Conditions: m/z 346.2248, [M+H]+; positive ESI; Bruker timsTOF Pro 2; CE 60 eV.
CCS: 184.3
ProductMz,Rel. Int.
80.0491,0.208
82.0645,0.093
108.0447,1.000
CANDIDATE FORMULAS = C16H32N3O3P (-1.8 ppm), C10H29ClFN9O (+2.2 ppm), C17H32ClN3O2 (-2.3 ppm), C18H27N5O2 (+3.0 ppm); 17 CHNOPSFCl formulas within 10 ppm
FORMULA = C18H27N5O2
SMILES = CN(C)Cc1nc(C2(NC(=O)c3cccn3C)CCCCCC2)no1
NAME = N-(1-{5-[(dimethylamino)methyl]-1,2,4-oxadiazol-3-yl}cycloheptyl)-1-methyl-1H-pyrrole-2-carboxamide
